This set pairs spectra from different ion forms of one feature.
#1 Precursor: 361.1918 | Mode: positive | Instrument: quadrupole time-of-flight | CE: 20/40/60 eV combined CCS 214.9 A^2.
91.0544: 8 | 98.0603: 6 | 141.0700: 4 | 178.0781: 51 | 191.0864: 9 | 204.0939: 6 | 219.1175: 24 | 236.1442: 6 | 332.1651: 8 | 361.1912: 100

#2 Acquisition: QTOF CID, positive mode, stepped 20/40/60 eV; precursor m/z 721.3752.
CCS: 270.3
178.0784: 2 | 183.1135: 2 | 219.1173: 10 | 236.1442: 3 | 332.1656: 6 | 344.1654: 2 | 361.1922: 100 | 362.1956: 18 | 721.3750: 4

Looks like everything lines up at 360.1845 from 361.1918 as [M+H]+; 360.1840 from 721.3752 as [2M+H]+ neutral.
Which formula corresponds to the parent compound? C23H24N2O2
Assigned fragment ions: from the [M+H]+ precursor, 332.1651 C22H22NO2+; 219.1175 C17H15+; 191.0864 C15H11+; 178.0781 C14H10+; 91.0544 C7H7+
Tentative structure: O=C1CCC(C(=O)NCC2CC3c4ccccc4C2c2ccccc23)CN1
